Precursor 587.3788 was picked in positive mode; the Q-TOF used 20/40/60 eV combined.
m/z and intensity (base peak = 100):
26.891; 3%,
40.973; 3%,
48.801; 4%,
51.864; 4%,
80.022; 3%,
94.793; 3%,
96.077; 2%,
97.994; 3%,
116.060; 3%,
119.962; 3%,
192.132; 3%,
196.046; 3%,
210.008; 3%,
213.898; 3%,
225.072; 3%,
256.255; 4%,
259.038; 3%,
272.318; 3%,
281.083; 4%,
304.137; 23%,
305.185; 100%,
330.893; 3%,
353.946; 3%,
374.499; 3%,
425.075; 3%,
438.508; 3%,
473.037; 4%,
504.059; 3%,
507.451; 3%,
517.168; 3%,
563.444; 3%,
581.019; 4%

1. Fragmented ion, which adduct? [2M+Na]+
2. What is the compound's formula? C15H26N2O3
3. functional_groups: amide, lactam, alcohol
4. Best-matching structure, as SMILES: CC1(C)CCCC1(O)CNC(=O)CC1CCCC(=O)N1
5. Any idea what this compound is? N-[(1-hydroxy-2,2-dimethylcyclopentyl)methyl]-2-(6-oxopiperidin-2-yl)acetamide
